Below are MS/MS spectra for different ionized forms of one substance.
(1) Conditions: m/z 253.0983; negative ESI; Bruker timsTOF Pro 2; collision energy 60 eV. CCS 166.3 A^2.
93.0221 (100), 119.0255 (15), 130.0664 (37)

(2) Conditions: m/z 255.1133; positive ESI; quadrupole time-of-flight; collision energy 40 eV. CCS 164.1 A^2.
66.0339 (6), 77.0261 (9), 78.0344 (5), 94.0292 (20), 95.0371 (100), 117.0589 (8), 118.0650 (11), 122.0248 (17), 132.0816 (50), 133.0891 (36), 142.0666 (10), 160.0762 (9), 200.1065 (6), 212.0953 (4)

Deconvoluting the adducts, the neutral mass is 254.1056 from 253.0983 as [M-H]-, 254.1060 from 255.1133 as [M+H]+.
{"formula": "C15H14N2O2", "fragments": "from the [M+H]+ precursor, 133.0891 C9H11N+, 132.0816 C9H10N+, 122.0248 C6H4NO2+, 95.0371 C5H5NO+, 94.0292 C5H4NO+", "smiles": "Cc1cccc2c1CCN2C(=O)c1cc[nH]c(=O)c1", "name": "4-(4-methyl-2,3-dihydro-1H-indole-1-carbonyl)-1,2-dihydropyridin-2-one"}
